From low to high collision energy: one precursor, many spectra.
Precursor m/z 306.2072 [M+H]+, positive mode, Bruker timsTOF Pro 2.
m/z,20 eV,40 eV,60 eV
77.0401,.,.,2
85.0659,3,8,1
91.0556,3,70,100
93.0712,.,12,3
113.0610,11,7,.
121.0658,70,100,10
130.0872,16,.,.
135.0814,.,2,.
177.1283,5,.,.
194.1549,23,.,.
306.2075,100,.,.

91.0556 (C7H7+) becomes the base peak at high energy, while 306.2075 (C18H28NO3+) holds that role at low energy.
{"fragments": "194.1549 C12H20NO+; 130.0872 C6H12NO2+; 121.0658 C8H9O+; 113.0610 C6H9O2+; 93.0712 C7H9+; 91.0556 C7H7+", "formula": "C18H27NO3", "smiles": "COc1ccccc1CC(NC(=O)C1CCCOC1)C(C)C"}
